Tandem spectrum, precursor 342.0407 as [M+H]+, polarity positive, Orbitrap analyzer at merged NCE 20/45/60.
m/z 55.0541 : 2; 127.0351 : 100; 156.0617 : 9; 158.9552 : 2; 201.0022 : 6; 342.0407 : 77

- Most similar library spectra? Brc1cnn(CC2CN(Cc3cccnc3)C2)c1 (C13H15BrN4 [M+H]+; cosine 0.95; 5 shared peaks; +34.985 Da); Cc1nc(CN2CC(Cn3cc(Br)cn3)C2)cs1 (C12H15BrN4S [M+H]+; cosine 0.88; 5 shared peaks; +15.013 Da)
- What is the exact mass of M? 341.0339
- Molecular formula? C14H14BrF2N3
- Fragmentation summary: 201.0022 C7H10BrN2+; 156.0617 C8H8F2N+; 127.0351 C7H5F2+
- Suggested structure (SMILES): Fc1ccc(CN2CC(Cn3cc(Br)cn3)C2)cc1F
